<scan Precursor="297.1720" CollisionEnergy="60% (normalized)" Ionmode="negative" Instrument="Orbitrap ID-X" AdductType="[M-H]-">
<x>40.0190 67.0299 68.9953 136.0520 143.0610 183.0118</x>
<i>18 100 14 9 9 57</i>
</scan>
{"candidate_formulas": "C17H22N4O (-0.3 ppm), C14H23FN4O2 (-4.1 ppm), C10H19FN10 (+4.9 ppm); 10 CHNOPSFCl formulas within 5 ppm", "formula": "C17H22N4O", "groups": "amide; tertiary amine; benzene ring; piperidine; pyrazole", "smiles": "N(C(=O)c1ccn[nH]1)C1CCN(CCc2ccccc2)CC1"}
